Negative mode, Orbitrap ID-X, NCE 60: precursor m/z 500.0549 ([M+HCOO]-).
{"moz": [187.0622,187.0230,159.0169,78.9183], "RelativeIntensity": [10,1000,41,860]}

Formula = C18H17BrF3N5O
Diagnostic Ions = 78.9183 = bromide
Smiles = FC(F)(F)c1nnc2ccc(NCC3(c4cccc(Br)c4)CCOCC3)nn12
